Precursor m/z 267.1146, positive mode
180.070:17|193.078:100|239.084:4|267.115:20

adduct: [M+H]+
formula: C13H15FN2O3
fragments: 239.084 C11H12FN2O3+, 193.078 C10H10FN2O+, 180.070 C9H9FN2O+
rdbe: 7
smiles: CCOC(=O)CNc1cc2c(cc1F)NC(=O)CC2
instrument: Bruker timsTOF Pro 2
collision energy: 20 eV
